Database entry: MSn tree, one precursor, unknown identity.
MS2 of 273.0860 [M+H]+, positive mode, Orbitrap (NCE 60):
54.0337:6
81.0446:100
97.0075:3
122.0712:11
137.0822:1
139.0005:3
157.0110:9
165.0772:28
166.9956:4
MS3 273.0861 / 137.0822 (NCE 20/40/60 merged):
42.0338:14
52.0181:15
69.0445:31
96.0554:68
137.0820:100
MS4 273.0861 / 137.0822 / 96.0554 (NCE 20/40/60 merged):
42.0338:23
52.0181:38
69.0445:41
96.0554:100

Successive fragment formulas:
C9H14ClN6O2+, minus C3H5ClN2O2 gives C6H9N4+, minus C2H3N gives C4H6N3+
{"formula": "C9H13ClN6O2", "name": "Nimustine", "smiles": "Cc1ncc(CNC(=O)N(CCCl)N=O)c(N)n1"}
